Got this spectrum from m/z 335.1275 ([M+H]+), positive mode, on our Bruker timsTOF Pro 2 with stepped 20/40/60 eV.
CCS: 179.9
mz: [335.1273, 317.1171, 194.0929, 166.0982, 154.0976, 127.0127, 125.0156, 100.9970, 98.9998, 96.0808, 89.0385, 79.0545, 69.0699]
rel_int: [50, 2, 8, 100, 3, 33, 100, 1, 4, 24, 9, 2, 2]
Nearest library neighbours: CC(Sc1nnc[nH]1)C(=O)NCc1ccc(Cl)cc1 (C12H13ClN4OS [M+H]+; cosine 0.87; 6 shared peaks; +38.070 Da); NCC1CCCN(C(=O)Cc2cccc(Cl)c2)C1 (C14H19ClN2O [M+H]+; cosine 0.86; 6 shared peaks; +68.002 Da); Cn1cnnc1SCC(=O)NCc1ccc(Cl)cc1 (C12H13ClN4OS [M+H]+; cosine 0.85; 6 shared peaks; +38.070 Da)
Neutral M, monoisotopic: 334.1197
Suggest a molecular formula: C16H19ClN4O2
Substructure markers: 125.0156 = chlorobenzyl
Structure, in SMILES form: O=C(Cn1nc2n(c1=O)CCCCC2)NCc1ccccc1Cl
